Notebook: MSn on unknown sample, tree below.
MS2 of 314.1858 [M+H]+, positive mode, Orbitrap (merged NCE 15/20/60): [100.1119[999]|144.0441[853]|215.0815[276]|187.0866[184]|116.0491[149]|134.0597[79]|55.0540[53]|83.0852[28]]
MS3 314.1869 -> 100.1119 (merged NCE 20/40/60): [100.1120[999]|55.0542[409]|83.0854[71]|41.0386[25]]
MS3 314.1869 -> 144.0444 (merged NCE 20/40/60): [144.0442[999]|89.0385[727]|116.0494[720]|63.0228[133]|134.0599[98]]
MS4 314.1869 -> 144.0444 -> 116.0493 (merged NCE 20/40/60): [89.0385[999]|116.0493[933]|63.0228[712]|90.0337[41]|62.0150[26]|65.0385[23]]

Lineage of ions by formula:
C18H24N3O2+ -(C12H10N2O2)-> C6H14N+
C18H24N3O2+ -(C9H18N2O)-> C9H6NO+ -(CO)-> C8H6N+
Q: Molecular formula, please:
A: C18H23N3O2
Q: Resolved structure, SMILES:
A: CC(NC(=O)c1cc2ccccn2c1)C(=O)N1CCCCC1C
